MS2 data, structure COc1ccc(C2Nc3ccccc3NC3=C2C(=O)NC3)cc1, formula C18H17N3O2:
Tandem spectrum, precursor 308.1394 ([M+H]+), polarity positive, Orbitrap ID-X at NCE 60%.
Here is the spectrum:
Mass         Abund        ion
--------------------------------------
80.0495      38
107.0605     100          C6H7N2+
131.0606     53           C8H7N2+
133.0651     22
145.0652     29           C10H9O+
200.0825     20           C11H10N3O+
219.0927     53           C15H11N2+
220.1006     36           C15H12N2+
231.0928     27           C16H11N2+
232.1007     26           C16H12N2+
247.0879     35           C16H11N2O+
248.0957     29           C16H12N2O+
